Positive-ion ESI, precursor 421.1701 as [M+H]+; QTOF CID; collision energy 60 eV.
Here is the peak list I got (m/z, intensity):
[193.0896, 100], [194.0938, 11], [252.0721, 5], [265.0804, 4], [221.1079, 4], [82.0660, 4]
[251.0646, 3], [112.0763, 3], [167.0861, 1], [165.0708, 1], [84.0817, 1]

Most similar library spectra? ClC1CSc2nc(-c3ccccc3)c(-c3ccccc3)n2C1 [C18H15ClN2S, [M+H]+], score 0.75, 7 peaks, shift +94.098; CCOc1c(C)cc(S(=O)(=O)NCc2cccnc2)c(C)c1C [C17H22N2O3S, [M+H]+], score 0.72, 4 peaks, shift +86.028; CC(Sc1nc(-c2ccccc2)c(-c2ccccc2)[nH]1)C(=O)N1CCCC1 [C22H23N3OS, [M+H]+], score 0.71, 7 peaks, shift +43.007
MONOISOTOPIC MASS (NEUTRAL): 420.1620
Which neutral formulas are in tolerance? C23H24N4O2S (+2.0 ppm), C15H20F4N8O2 (-4.1 ppm), C22H28O6S (+5.2 ppm), C16H24F3N6O2P (-5.3 ppm); 180 CHNOPSFCl formulas within 10 ppm
Which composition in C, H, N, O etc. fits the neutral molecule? C23H24N4O2S
Fragment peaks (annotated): 265.0804 C16H13N2S+; 252.0721 C15H12N2S+; 221.1079 C15H13N2+
SMILES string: NC(=O)C1CCN(C(=O)CSc2nc(-c3ccccc3)c(-c3ccccc3)[nH]2)CC1
